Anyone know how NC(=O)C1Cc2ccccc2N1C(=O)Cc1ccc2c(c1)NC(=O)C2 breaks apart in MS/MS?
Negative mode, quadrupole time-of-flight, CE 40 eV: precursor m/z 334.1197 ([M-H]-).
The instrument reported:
mass/charge  I(rel)  assignment
116.0502  0.24  C8H6N-
143.0627  0.05  C9H7N2-
144.0453  0.23  C9H6NO-
146.0594  0.02  C9H8NO-
161.0720  0.09  C9H9N2O-
171.0344  0.04  C10H5NO2-
172.0406  1.00  C10H6NO2-
